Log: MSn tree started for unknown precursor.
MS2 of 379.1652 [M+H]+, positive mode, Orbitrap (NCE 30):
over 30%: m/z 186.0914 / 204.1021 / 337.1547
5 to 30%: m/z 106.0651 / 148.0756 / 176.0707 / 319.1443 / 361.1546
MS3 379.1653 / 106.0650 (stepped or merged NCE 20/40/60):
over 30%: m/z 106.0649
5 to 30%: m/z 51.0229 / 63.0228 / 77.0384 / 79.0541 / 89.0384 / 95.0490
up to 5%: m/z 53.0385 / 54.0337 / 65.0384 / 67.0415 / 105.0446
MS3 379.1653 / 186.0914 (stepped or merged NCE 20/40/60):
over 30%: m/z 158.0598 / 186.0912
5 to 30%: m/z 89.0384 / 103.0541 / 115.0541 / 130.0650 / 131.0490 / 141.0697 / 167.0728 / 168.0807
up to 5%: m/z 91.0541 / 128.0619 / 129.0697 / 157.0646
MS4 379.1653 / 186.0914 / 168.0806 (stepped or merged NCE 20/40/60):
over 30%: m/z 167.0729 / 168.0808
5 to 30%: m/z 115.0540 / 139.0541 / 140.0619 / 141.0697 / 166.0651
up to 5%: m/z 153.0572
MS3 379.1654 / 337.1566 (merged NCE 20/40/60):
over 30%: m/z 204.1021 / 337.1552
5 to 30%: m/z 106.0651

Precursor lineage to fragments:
C22H23N2O4+, minus C15H15NO4 gives C7H8N+
C22H23N2O4+, minus C10H11NO3 gives C12H12NO+, minus H2O gives C12H10N+
C22H23N2O4+, minus C2H2O gives C20H21N2O3+
FORMULA: C22H22N2O4
SMILES: CC(=O)Nc1ccc(CC(=O)N2CCCC3(C2)OC(=O)c2ccccc23)cc1
